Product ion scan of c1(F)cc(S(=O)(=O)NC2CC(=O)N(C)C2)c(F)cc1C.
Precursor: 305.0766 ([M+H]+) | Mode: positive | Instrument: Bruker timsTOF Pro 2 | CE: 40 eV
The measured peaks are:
[98.061,100] [C5H8NO+]  [127.036,94] [C7H5F2+]  [143.031,37]  [190.998,21] [C7H5F2O2S+]  [115.036,20] [C6H5F2+]  [155.042,8]  [101.020,7]  [107.030,5]  [70.067,4] [C4H8N+]
Collision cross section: 162.7
